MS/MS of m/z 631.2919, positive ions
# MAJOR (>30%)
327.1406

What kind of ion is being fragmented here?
[2M+Na]+
Formula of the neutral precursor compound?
C13H19F3N4O
Instrument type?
Bruker timsTOF Pro 2
CE:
20/40/60 eV combined
CCS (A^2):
246.9
